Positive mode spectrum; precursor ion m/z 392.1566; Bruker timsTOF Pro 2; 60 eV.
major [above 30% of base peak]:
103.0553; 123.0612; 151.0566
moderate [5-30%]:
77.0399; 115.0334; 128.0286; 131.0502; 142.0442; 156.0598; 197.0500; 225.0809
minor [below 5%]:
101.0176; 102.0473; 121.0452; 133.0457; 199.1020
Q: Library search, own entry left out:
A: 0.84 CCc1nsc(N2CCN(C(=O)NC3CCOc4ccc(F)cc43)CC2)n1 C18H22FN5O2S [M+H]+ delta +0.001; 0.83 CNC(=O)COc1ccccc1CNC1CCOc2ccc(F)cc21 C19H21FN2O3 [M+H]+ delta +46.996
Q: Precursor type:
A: [M+H]+
Q: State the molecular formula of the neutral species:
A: C18H22FN5O2S
Q: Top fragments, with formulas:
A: 225.0809 C9H13N4OS+; 123.0612 C8H8F+
Q: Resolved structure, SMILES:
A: Cc1nsc(N2CCCN(C(=O)NC3CCOc4c(F)cccc43)CC2)n1
